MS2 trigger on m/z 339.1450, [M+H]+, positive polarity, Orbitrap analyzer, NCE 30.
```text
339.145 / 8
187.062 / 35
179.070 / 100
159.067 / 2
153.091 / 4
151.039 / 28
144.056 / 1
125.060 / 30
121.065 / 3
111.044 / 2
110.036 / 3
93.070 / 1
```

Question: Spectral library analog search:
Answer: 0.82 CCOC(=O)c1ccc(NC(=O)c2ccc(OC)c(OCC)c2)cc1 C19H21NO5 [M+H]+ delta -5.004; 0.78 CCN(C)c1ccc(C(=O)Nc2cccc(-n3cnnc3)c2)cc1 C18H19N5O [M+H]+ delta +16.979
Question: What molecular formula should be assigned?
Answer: C18H18N4O3
Question: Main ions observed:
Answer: 187.062 C9H7N4O+, 179.070 C10H11O3+, 153.091 C9H13O2+, 151.039 C8H7O3+, 125.060 C7H9O2+
Question: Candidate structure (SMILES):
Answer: CCOc1ccc(C(=O)Nc2cccc(-c3ncn[nH]3)c2)cc1OC
